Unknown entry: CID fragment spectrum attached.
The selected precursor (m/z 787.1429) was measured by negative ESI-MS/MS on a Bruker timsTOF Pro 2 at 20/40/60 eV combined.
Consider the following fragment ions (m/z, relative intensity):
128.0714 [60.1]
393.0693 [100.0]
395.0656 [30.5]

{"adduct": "[2M-H]-", "neutral_mass": "394.0754", "precursor_ion": "C36H37Cl2N4O8S2-", "fragments": "128.0714 C6H10NO2-", "formula": "C18H19ClN2O4S", "rdbe": "10", "groups": "carboxylic acid, amide, benzene ring, piperidine, thiazole, aryl chloride", "smiles": "O=C(O)C1CCCN(C(=O)Cc2csc(COc3ccc(Cl)cc3)n2)C1"}
